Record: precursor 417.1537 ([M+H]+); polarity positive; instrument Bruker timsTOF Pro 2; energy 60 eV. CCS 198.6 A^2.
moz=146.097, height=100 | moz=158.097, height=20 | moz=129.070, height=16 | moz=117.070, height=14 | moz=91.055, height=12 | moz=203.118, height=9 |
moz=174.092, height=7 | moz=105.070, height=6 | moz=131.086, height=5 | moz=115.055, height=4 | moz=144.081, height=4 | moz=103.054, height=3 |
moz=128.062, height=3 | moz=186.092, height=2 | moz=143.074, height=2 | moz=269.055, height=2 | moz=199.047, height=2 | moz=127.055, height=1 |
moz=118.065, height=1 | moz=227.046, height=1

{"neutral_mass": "416.1460", "candidate_formulas": "C21H19F3N4O2 (+1.0 ppm), C13H26FN4O8P (-1.9 ppm), C13H27Cl2FN8S (+5.7 ppm), C14H26ClF5N2O4 (-8.9 ppm); 178 CHNOPSFCl formulas within 10 ppm", "formula": "C21H19F3N4O2", "fragments": "158.097 C11H12N+; 146.097 C10H12N+; 129.070 C10H9+; 117.070 C9H9+; 91.055 C7H7+", "smiles": "FC(F)(F)c1cccc(-c2noc(CN3CCC(C(N)=O)(c4ccccc4)C3)n2)c1"}
